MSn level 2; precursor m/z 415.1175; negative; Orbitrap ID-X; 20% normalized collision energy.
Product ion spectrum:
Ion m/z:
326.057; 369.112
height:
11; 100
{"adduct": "[M+HCOO]-", "formula": "C19H19ClN4O2", "fragments": "369.112 C19H18ClN4O2-", "groups": "amide, benzene ring, pyridine, pyrazole, aryl chloride", "smiles": "C(=O)(Nc1ccc(OCCC)c(Cl)c1)c1cncc(-c2cnn(C)c2)c1"}
